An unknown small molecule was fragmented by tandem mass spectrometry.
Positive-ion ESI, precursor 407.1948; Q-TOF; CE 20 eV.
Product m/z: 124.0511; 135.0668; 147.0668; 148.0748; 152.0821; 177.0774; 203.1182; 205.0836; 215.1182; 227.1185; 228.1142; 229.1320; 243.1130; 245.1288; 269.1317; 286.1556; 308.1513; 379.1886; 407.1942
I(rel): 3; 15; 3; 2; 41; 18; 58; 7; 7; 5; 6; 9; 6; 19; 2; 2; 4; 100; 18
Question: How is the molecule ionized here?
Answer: [M+H]+
Question: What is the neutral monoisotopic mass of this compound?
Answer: 406.1866
Question: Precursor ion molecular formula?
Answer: C20H23N8O2+
Question: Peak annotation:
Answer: 245.1288 C14H17N2O2+; 229.1320 C14H17N2O+; 215.1182 C13H15N2O+; 205.0836 C8H9N6O+; 203.1182 C12H15N2O+
Question: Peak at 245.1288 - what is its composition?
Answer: C14H17N2O2+
Question: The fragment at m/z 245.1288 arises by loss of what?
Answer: C6H6N6
Question: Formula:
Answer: C20H22N8O2
Question: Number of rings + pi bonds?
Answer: 14
Question: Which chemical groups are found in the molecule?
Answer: methoxy; aniline nitrogen; benzene ring; morpholine; pyrazole
Question: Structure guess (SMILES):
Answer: COc1cccc(-n2nc(C)c(C3COCCN3c3nccn4nnnc34)c2C)c1
